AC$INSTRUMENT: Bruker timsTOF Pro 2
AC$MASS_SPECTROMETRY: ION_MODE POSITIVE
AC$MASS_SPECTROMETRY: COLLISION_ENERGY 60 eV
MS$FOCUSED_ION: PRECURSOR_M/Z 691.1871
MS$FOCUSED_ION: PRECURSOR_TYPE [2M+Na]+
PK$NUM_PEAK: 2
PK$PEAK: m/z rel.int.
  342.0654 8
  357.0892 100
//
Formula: C16H18N2O4S
